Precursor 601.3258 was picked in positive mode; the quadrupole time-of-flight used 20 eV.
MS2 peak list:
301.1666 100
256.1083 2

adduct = [2M+H]+
formula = C16H20N4O2
rdbe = 9
smiles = c1cc(C)c(NC(=O)c2cnn(C)c2C)cc1C(=O)N(C)C
